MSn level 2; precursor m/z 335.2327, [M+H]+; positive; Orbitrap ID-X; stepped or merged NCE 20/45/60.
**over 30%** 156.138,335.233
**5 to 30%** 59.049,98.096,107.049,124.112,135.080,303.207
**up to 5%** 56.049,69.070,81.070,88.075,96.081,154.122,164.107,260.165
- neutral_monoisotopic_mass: 334.2256
- Formula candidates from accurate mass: C17H32F2N2S (0.0 ppm), C19H30N2O3 (-0.7 ppm), C14H31ClN6O (+1.9 ppm), C12H30N8OS (-2.7 ppm), C16H31FN2O4 (-4.1 ppm); 8 CHNOPSFCl formulas within 5 ppm
- Molecular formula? C19H30N2O3
- Class-specific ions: 107.049 = hydroxybenzyl
- Anyone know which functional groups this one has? amide; methoxy; tertiary amine; benzene ring; piperidine
- Top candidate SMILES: CCOc1ccc(CC(=O)NCC2CCN(CCOC)CC2)cc1
